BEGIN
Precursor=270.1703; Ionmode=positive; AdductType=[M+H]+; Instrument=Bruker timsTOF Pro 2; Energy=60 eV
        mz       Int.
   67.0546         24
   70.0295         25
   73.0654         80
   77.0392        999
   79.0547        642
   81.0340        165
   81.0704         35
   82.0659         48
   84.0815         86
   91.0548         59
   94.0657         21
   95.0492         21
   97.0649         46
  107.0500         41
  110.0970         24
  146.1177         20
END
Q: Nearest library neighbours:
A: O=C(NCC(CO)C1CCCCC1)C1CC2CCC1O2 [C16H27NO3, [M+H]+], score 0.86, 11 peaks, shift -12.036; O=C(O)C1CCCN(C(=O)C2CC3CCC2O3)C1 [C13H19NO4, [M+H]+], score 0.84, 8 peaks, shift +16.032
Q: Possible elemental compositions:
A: C14H23NO4 (+1.2 ppm), C11H24FNO5 (-3.1 ppm), C15H19N5 (-3.8 ppm); 10 CHNOPSFCl formulas within 10 ppm
Q: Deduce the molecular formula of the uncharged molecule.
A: C14H23NO4
Q: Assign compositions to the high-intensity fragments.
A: 97.0649 C6H9O+; 91.0548 C7H7+; 84.0815 C5H10N+; 82.0659 C5H8N+; 81.0340 C5H5O+; 79.0547 C6H7+; 77.0392 C6H5+; 73.0654 C4H9O+
Q: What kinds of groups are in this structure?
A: amide; alcohol; morpholine
Q: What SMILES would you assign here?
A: CC1(C)CN(C(=O)C2CC3CCC2O3)CC(CO)O1
